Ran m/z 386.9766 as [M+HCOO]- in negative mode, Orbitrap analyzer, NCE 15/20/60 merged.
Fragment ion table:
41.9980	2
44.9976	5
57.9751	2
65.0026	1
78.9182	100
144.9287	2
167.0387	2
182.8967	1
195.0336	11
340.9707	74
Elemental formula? C11H11BrN4O2S. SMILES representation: Cc1nnc(N2CC(NC(=O)c3ccc(Br)o3)C2)s1.
